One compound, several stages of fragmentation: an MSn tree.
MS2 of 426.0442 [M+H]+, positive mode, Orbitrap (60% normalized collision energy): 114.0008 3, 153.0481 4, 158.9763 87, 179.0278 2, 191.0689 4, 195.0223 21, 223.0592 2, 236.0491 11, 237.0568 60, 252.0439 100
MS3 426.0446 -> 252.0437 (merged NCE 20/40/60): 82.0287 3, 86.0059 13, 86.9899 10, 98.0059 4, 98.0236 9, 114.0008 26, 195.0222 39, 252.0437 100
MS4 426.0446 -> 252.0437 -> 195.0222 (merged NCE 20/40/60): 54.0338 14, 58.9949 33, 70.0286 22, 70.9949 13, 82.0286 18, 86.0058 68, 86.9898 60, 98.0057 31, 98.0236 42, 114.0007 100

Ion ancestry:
C18H18Cl2N3O3S+ -(C8H8Cl2)-> C10H10N3O3S+ -(C2H3NO)-> C8H7N2O2S+
formula: C18H17Cl2N3O3S
smiles: COCc1cnc2c(c1SCc1ccc(Cl)cc1Cl)c(=O)n(C)c(=O)n2C
